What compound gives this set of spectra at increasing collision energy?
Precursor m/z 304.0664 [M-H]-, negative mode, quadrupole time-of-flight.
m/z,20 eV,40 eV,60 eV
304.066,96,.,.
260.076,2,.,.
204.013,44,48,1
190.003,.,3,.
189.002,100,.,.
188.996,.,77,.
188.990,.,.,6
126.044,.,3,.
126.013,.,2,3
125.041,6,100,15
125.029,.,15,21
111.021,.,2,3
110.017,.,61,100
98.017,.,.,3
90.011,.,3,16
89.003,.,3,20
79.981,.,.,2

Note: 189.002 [C7H6FO3S-] is the top peak at low CE, replaced by 110.017 [C6H3FO-] once the energy is high.
FORMULA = C12H16FNO5S
NAME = (2R)-2-(4-fluoro-3-methoxybenzenesulfonamido)-3-methylbutanoic acid
SMILES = COc1cc(S(=O)(=O)NC(C(=O)O)C(C)C)ccc1F
